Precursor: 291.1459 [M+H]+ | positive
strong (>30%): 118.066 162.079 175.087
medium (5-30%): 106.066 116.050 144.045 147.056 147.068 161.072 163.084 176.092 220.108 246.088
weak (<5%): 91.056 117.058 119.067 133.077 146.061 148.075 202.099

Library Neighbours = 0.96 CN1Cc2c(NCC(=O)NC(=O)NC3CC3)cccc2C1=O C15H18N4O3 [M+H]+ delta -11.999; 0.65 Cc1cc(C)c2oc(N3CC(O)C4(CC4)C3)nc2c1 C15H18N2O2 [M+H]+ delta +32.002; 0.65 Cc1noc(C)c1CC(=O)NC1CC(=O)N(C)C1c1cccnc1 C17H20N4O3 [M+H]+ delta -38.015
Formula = C14H18N4O3
Groups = amide, lactam, imide, aniline nitrogen, urea, benzene ring
Smiles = CCNC(=O)NC(=O)CNc1cccc2c1CN(C)C2=O
Instrument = Bruker timsTOF Pro 2
Collision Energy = 40 eV
Ccs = 173.5
